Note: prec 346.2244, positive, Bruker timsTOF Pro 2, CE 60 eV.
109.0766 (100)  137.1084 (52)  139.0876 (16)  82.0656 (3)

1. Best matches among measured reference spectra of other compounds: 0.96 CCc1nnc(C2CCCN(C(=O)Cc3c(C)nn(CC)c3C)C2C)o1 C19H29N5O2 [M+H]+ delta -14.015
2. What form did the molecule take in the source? [M+H]+
3. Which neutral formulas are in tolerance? C18H27N5O2 (+1.9 ppm), C18H35NOS2 (+3.2 ppm), C13H27F4N5O (+5.6 ppm), C18H32FNO2S (+9.7 ppm); 19 CHNOPSFCl formulas within 10 ppm
4. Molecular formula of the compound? C18H27N5O2
5. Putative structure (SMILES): C1(C)C(c2nnc(C)o2)CCCN1C(=O)Cc1c(C)nn(CC)c1C
